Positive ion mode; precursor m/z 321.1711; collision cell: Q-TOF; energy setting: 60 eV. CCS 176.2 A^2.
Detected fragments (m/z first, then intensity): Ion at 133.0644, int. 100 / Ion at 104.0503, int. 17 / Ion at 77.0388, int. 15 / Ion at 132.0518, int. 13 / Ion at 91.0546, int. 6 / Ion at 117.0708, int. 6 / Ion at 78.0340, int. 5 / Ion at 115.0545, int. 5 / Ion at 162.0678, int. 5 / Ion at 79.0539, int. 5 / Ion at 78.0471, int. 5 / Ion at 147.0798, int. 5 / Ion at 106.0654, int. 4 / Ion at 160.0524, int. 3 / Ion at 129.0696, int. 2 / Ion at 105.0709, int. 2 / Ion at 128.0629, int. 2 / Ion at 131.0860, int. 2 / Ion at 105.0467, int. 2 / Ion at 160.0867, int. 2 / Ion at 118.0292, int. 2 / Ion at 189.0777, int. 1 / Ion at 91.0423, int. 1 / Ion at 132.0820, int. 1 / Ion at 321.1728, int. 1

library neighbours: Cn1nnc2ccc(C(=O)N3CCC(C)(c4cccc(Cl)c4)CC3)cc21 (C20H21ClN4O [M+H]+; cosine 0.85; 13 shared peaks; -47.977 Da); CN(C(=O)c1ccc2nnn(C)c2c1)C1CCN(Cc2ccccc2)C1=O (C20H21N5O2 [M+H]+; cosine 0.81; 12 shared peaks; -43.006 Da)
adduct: [M+H]+
candidate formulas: C19H20N4O (+0.4 ppm), C15H25FO6 (+1.0 ppm), C11H24N6O3S (+2.4 ppm), C13H22F2N4O3 (-6.8 ppm); 29 CHNOPSFCl formulas within 10 ppm
formula: C19H20N4O
fragments: 162.0678 C8H8N3O+; 117.0708 C9H9+; 115.0545 C9H7+; 91.0546 C7H7+; 79.0539 C6H7+; 78.0471 C6H6+; 78.0340 C5H4N+; 77.0388 C6H5+
diagnostic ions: 91.0546 = benzyl/tropylium; 77.0388 = phenyl
groups: amide, benzene ring
smiles: Cn1nnc2ccc(C(=O)N3CCCc4ccccc4CC3)cc21
name: 3-(1-methyl-1H-1,2,3-benzotriazole-6-carbonyl)-1,2,3,4,5,6-hexahydro-3-benzazocine
